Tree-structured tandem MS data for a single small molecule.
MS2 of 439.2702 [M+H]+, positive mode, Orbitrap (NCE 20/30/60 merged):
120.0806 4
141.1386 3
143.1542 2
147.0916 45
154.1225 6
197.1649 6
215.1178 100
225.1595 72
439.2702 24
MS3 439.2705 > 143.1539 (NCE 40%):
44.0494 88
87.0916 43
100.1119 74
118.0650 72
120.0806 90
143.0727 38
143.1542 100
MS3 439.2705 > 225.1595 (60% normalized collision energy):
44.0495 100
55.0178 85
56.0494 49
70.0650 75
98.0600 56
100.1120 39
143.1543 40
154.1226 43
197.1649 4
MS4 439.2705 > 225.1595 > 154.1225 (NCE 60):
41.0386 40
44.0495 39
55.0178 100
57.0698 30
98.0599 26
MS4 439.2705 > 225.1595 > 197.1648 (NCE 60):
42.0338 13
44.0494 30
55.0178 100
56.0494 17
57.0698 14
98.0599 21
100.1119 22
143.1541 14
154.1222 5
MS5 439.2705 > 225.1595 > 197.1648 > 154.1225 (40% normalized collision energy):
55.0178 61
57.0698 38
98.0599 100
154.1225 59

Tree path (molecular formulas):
C25H35N4O3+ -(C17H16N2O3)-> C8H19N2+
C25H35N4O3+ -(C13H14N2O)-> C12H21N2O2+ -(C3H5NO)-> C9H16NO+
C25H35N4O3+ -(C13H14N2O)-> C12H21N2O2+ -(CO)-> C11H21N2O+ -(C2H5N)-> C9H16NO+
1. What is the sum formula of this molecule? C25H34N4O3
2. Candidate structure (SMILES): CCCCN1CCN(C(=O)C2CC(=O)N(c3ccc4c(c3)CCN4C(=O)C3CC3)C2)CC1
3. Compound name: 4-(4-BUTYLPIPERAZINE-1-CARBONYL)-1-(1-CYCLOPROPANECARBONYL-2,3-DIHYDRO-1H-INDOL-5-YL)PYRROLIDIN-2-ONE
